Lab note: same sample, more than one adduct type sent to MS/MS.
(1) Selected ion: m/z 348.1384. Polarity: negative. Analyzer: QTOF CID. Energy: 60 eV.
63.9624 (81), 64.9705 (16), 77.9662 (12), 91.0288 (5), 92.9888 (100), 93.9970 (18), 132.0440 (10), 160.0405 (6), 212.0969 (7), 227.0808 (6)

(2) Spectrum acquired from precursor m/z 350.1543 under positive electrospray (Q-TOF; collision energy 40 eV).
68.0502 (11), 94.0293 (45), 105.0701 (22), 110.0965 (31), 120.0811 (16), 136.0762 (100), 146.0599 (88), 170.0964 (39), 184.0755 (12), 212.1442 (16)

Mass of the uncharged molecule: 349.1457 from 348.1384 as [M-H]-, 349.1470 from 350.1543 as [M+H]+.
- What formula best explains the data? C17H23N3O3S
- Main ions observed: from the [M+H]+ precursor, 146.0599 C9H8NO+, 136.0762 C8H10NO+, 110.0965 C7H12N+, 105.0701 C8H9+, 94.0293 C5H4NO+
- In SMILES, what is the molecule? CNS(=O)(=O)Cc1cccc(CNC(=O)c2cccn2C(C)C)c1
- Which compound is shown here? N-({3-[(methylsulfamoyl)methyl]phenyl}methyl)-1-(propan-2-yl)-1H-pyrrole-2-carboxamide
